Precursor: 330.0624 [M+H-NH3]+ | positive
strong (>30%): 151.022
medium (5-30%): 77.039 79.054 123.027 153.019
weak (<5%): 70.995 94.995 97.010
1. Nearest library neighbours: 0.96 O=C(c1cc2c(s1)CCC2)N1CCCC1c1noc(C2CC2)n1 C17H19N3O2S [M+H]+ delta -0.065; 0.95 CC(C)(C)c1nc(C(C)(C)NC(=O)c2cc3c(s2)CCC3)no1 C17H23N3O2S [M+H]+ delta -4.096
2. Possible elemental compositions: C17H18N2O2S2 (+2.0 ppm), C12H19ClF3N2O2P (-2.3 ppm), C16H17ClF2O4 (+9.6 ppm); 111 CHNOPSFCl formulas within 10 ppm
3. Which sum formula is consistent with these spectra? C17H18N2O2S2
4. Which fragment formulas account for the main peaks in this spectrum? 151.022 C8H7OS+, 123.027 C7H7S+
5. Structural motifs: amide, thiophene
6. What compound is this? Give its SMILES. c12sc(NC(=O)c3cc4c(s3)CCC4)c(C(N)=O)c1CCCC2
7. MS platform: Bruker timsTOF Pro 2
8. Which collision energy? 60 eV
9. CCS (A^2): 177.2
